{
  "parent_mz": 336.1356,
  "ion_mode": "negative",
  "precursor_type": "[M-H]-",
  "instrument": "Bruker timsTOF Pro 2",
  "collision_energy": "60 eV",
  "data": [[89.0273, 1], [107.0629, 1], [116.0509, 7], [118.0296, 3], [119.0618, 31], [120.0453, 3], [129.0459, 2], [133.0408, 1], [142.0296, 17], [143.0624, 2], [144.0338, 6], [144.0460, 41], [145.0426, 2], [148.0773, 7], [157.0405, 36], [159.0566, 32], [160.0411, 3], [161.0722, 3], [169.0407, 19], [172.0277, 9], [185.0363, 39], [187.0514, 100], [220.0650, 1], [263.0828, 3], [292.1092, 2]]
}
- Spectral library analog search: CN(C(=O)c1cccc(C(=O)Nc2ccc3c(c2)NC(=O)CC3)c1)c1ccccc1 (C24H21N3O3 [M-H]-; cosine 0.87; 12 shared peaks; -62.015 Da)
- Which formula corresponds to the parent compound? C19H19N3O3
- For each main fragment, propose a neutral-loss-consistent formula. 187.0514 C10H7N2O2-, 159.0566 C9H7N2O-, 157.0405 C9H5N2O-, 144.0460 C9H6NO-, 119.0618 C7H7N2-
- Index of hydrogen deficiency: 12
- Detected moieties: amide, lactam, benzene ring
- SMILES: CN(C)C(=O)c1cccc(C(=O)Nc2ccc3c(c2)NC(=O)CC3)c1
